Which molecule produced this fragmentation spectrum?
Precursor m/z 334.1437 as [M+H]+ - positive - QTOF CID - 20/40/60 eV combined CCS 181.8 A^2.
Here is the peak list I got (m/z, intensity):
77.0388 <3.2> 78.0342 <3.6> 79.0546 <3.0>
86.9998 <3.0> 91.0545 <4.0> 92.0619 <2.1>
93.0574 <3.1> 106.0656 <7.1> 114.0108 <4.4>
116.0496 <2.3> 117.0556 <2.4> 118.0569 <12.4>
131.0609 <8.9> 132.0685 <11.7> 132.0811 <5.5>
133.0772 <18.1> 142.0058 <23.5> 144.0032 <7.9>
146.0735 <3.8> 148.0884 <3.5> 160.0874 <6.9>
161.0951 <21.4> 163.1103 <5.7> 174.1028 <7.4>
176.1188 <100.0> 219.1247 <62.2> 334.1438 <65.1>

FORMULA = C16H20ClN5O
SMILES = CN(C)c1ccc(C2CCCN2C(=O)c2cc(Cl)cn2C)nn1
NAME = 6-[1-(4-chloro-1-methyl-1H-pyrrole-2-carbonyl)pyrrolidin-2-yl]-N,N-dimethylpyridazin-3-amine
